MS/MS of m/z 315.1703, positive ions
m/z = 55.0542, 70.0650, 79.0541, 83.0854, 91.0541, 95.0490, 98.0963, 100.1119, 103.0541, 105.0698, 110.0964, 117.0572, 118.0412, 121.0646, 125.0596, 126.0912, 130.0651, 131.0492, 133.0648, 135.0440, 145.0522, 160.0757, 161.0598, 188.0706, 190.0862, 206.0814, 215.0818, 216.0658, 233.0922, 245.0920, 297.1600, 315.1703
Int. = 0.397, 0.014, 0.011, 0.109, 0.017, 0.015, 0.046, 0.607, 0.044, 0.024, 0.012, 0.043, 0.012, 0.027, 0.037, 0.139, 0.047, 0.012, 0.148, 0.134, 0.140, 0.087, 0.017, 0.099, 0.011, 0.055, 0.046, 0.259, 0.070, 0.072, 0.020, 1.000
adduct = [M+H]+
neutral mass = 314.1630
formula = C18H22N2O3
smiles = COc1cccc(-c2cc(CC(=O)N3CCCCC3C)no2)c1
instrument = Orbitrap ID-X
collision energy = merged NCE 20/30/45/60
